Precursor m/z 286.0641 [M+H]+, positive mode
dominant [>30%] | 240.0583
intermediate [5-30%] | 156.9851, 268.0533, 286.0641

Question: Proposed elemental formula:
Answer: C13H13ClFNO3
Question: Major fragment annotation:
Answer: 268.0533 C13H12ClFNO2+; 240.0583 C12H12ClFNO+; 156.9851 C7H3ClFO+
Question: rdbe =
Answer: 7
Question: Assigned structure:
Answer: O=C(NC1(C(=O)O)CCCC1)c1cc(Cl)ccc1F
Question: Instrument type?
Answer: Orbitrap ID-X
Question: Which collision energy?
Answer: NCE 15%
